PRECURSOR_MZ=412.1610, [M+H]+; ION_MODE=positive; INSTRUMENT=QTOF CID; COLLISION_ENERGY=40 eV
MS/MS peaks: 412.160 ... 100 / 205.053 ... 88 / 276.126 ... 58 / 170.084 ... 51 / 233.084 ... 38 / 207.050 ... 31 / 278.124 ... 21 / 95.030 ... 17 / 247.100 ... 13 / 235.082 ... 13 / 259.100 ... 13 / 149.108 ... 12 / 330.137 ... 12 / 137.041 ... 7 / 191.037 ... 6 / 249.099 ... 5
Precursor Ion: C20H25ClF2N3O2+
Formula: C20H24ClF2N3O2
Rdbe: 9
Groups: amide, benzene ring, pyrazole, aryl chloride
Smiles: CC1(C)Cc2c(cnn2-c2ccccc2Cl)CN(C(=O)CCOCC(F)F)C1
